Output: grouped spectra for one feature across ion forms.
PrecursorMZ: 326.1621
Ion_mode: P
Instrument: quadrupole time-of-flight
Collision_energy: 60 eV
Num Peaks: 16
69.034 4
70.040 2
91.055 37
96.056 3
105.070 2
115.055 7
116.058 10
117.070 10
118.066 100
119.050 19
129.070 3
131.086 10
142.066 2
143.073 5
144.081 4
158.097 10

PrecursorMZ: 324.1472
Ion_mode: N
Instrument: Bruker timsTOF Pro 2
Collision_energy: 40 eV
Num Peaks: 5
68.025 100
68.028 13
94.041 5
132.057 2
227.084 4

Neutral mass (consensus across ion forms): 325.1548 from 326.1621 as [M+H]+; 325.1545 from 324.1472 as [M-H]-
State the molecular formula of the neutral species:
C17H19N5O2
Annotate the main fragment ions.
from the [M-H]- precursor, 227.084 C13H11N2O2-; 94.041 C4H4N3-; 68.028 C4H4O-; 68.025 C2H2N3-
Molecular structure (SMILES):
Cc1ccc(-c2nc(CCNC(=O)C(C)n3cncn3)co2)cc1
